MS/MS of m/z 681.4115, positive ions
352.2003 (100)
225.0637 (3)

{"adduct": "[2M+Na]+", "formula": "C19H27N3O2", "groups": "lactam; urea; benzene ring", "smiles": "CC(C)C(C)N(C(=O)NCC1CC(=O)Nc2ccccc21)C1CC1", "instrument": "Bruker timsTOF Pro 2", "collision_energy": "40 eV", "ccs": "261.6"}
